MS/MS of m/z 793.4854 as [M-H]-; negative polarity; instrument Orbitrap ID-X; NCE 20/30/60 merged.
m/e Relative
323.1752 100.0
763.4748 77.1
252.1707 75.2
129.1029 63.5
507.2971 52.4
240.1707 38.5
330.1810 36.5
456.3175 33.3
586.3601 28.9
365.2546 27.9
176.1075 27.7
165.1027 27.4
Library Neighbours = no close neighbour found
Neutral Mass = 794.4942
Formula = C43H66N6O8
Neutral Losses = CH2O (formaldehyde) to 763.4748
Smiles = CCN(CC)CCCCC(NC(=O)C(CC(C)C)NC(=O)C(C)NC(=O)C(Cc1ccccc1)NC(=O)c1ccc(C(C)(C)C)cc1)C(=O)NC(CO)C(=O)OC
